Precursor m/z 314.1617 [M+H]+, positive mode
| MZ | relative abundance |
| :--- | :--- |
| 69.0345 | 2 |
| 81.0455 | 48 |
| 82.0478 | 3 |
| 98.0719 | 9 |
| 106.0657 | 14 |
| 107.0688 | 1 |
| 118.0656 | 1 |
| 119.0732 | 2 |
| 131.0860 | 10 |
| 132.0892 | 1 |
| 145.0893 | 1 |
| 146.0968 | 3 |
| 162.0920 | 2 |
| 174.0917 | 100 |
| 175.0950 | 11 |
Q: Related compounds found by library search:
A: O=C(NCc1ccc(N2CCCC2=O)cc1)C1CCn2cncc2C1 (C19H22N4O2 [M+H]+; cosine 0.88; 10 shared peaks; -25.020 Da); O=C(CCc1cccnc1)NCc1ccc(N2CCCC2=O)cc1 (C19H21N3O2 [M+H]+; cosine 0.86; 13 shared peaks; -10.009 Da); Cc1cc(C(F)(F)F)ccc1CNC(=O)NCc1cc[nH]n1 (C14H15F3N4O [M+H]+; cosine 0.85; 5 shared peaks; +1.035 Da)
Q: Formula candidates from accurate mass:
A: C16H19N5O2 (+1.8 ppm), C10H21F2N5O4 (-5.5 ppm), C13H25F2NO3S (+6.7 ppm), C10H24ClN5O4 (+8.8 ppm); 28 CHNOPSFCl formulas within 10 ppm
Q: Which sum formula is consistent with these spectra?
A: C16H19N5O2
Q: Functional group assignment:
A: lactam; urea; benzene ring; pyrazole
Q: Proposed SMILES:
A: O=C(NCc1ccc(N2CCCC2=O)cc1)NCc1cc[nH]n1
Q: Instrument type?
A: Bruker timsTOF Pro 2
Q: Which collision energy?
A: 40 eV
Q: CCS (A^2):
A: 166.8
